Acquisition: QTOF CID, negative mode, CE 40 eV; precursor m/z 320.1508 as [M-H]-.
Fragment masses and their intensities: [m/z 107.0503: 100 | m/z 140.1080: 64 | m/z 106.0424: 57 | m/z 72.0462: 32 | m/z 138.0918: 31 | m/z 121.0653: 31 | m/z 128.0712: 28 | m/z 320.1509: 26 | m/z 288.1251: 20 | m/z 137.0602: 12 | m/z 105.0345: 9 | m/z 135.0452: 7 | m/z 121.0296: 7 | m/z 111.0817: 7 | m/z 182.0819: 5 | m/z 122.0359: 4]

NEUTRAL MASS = 321.1576
PRECURSOR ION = C17H22NO5-
FRAGMENTS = 140.1080 C8H14NO-, 107.0503 C7H7O-, 106.0424 C7H6O-
FORMULA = C17H23NO5
RDBE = 7
GROUPS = carboxylic acid, amide, methoxy, benzene ring, piperidine
SMILES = COc1cccc(COC(C)C(=O)N2CCC(C(=O)O)CC2)c1
